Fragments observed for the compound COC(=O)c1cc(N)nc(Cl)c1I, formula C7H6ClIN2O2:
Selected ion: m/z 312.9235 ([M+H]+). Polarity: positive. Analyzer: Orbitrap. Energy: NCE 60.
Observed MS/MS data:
[44.0129, 3]; [52.0305, 5]; [67.0413, 9]; [68.0491, 3]; [79.0413, 8]; [92.0365, 2] [C5H4N2+]; [93.0444, 6] [C5H5N2+]; [101.0024, 7];
[121.0395, 7] [C6H5N2O+]; [122.0472, 71] [C6H6N2O+]; [127.0056, 5] [C5H4ClN2+]; [128.0134, 100] [C5H5ClN2+]; [160.0034, 31]; [248.9528, 3] [C6H6IN2O+]
